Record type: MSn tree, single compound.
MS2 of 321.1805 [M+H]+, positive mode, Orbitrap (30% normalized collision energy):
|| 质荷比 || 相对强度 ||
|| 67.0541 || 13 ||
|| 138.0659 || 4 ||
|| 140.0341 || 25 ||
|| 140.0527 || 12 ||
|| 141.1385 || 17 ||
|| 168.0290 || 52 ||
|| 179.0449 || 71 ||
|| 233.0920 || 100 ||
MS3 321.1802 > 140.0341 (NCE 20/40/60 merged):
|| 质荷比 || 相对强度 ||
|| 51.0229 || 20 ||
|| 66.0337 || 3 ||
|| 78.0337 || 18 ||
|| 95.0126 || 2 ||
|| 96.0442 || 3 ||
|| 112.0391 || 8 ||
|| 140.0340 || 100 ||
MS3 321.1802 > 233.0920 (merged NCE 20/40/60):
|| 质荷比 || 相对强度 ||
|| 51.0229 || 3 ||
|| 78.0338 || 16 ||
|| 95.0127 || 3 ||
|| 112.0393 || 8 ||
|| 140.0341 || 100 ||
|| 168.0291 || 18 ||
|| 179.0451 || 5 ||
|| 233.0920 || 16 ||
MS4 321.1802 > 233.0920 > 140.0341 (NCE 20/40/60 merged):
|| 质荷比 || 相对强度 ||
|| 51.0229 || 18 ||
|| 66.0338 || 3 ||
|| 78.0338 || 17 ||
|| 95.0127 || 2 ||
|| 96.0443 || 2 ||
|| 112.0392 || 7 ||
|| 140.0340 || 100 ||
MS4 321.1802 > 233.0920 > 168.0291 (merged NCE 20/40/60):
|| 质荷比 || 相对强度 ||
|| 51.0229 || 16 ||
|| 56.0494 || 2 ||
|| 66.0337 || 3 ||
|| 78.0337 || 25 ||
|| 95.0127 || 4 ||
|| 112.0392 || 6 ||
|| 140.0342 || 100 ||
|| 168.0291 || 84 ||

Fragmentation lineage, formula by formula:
C17H25N2O4+ -(C5H12O)-> C12H13N2O3+
FORMULA	C17H24N2O4
SMILES	CC(C)CCOC1CCN(C(=O)c2ccc(C(=O)O)cn2)CC1
